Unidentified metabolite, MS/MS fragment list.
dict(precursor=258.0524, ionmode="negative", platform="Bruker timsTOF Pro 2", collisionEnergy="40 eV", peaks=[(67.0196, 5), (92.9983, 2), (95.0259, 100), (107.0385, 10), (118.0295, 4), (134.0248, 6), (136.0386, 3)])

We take [M-H]-, so the intact neutral weighs 258.0524 + 1.0073 = 259.0597 Da.
Of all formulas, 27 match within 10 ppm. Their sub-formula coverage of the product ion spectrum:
C12H9N3O4 +1.4 ppm, 100%
C9H10FN3O5 -3.0 ppm, 100%
C7H10ClN7O2 +4.7 ppm, 100%
C10H14NO5P -5.0 ppm, 100%
C11H14ClNO4 -5.6 ppm, 100%
Rather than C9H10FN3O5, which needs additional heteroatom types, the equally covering C12H9N3O4 is selected (+1.4 ppm, RDBE 10).
Given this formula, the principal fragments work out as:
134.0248 C7H4NO2-, loss of C5H4N2O2
118.0295 C7H4NO-, loss of C5H4N2O3
107.0385 C6H5NO-, loss of C6H3N2O3
95.0259 C4H3N2O-, loss of C8H5NO3
Fragment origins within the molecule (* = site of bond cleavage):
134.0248 *Nc1ccc2c(c1)OCO2
95.0259 *c1ccc(=O)[nH]n1
In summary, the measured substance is O=C(Nc1ccc2c(c1)OCO2)c1ccc(=O)[nH]n1, of composition C12H9N3O4.
